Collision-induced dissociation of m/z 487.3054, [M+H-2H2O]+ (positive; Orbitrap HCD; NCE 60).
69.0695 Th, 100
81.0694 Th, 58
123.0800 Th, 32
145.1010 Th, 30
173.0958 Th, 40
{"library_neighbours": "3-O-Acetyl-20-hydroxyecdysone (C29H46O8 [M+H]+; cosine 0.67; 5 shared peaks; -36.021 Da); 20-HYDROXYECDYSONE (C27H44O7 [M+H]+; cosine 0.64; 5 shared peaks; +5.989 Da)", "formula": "C29H46O8", "fragments": "173.0958 C12H13O+; 81.0694 C6H9+; 69.0695 C5H9+", "class": "Lipids and lipid-like molecules > Steroids and steroid derivatives", "np_class": "Terpenoids; Steroids", "groups": "ester; ketone; alcohol; steroid-type tetracycle", "smiles": "CC(=O)OC1CC2(C)C(CC1O)C(=O)C=C1C2CCC2(C)C(C(C)(O)C(O)CCC(C)(C)O)CCC12O", "name": "2-O-Acetyl-20-hydroxyecdysone", "main_genus": "Rhaponticum"}
